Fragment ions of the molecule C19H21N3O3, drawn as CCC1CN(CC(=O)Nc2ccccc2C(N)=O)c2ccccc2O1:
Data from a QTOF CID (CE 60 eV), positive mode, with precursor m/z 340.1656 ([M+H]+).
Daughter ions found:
134.0604 = 999
147.0684 = 733
120.0449 = 626
176.1075 = 617
160.0763 = 283
94.0651 = 275
146.0599 = 272
122.0606 = 253
